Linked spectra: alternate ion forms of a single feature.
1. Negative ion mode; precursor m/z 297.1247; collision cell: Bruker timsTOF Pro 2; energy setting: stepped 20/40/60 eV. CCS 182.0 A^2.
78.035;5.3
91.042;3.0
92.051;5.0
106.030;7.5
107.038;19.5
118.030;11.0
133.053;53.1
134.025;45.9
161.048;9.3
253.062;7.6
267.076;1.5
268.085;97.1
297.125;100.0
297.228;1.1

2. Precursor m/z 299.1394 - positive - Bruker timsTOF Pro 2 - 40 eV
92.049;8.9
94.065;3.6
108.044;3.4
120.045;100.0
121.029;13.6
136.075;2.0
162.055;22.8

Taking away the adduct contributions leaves 298.1320 from 297.1247 as [M-H]-, 298.1321 from 299.1394 as [M+H]+.
FORMULA: C17H18N2O3
FRAGMENTS: from the [M-H]- precursor, 268.085 C15H12N2O3-; 134.025 C7H4NO2-; 133.053 C8H7NO-; 118.030 C7H4NO-; 107.038 C6H5NO-
SMILES: CCOc1ccc(NC(=O)c2ccc(NC(C)=O)cc2)cc1
